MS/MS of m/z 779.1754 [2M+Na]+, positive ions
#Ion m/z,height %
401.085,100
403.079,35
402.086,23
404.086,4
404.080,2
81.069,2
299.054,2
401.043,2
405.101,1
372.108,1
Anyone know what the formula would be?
C19H17ClF2N2O2
Elemental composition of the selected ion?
C38H34Cl2F4N4NaO4+
Annotated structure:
c1cc(F)c(NC(=O)C2CCCN(C(=O)c3ccc(Cl)cc3)C2)cc1F
Instrument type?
Bruker timsTOF Pro 2
Which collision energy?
20/40/60 eV combined
CCS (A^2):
258.5
